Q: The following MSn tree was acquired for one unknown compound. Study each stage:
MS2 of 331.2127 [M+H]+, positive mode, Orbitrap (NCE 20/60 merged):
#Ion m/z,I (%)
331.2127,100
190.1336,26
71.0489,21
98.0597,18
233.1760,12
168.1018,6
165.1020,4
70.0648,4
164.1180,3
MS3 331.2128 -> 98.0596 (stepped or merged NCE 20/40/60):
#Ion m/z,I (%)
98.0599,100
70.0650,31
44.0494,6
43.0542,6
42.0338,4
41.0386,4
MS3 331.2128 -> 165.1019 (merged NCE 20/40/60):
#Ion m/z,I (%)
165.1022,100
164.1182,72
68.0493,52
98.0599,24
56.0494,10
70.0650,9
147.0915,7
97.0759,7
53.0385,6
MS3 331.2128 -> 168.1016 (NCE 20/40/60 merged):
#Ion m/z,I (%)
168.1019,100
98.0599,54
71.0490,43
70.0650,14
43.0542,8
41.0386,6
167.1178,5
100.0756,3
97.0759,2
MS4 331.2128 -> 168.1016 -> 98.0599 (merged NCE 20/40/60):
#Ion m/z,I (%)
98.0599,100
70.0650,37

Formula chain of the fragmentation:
C18H27N4O2+ -(C13H19N3O)-> C5H8NO+
C18H27N4O2+ -(C9H14N2O)-> C9H13N2O+
C18H27N4O2+ -(C9H13N3)-> C9H14NO2+ -(C4H6O)-> C5H8NO+
Q: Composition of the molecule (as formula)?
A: C18H26N4O2
Q: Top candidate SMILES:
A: Cc1nc(C2CC2)nc(N2CCN(C(=O)C3CCCO3)CC2)c1C
